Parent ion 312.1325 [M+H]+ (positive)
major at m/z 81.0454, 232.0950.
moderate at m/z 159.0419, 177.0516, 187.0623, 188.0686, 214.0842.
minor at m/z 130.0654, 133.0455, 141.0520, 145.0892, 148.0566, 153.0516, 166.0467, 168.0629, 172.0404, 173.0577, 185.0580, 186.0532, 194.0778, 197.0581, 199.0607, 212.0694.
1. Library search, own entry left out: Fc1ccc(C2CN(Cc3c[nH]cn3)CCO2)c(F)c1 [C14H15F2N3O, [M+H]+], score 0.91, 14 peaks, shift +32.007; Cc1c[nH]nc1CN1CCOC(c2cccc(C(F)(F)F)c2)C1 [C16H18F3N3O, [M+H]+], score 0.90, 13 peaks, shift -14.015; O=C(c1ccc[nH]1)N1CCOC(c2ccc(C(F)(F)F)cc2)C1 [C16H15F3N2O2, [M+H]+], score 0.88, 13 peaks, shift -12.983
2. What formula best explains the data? C15H16F3N3O
3. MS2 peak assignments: 232.0950 C11H13F3NO+, 214.0842 C11H11F3N+, 188.0686 C9H9F3N+, 187.0623 C9H8F3N+, 177.0516 C8H8F3O+, 173.0577 C9H8F3+, 159.0419 C8H6F3+
4. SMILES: FC(F)(F)c1ccc(C2CN(Cc3c[nH]cn3)CCO2)cc1
5. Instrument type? Bruker timsTOF Pro 2
6. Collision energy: 40 eV
7. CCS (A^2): 173.4
